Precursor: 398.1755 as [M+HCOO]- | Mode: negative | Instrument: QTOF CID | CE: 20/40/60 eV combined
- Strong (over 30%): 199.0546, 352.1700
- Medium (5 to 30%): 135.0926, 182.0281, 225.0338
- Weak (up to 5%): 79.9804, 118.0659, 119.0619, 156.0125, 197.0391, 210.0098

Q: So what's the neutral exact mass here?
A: 353.1773
Q: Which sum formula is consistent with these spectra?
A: C17H27N3O3S
Q: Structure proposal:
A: NS(=O)(=O)c1cccc(C(C)NC(=O)NC2CCCCCCC2)c1
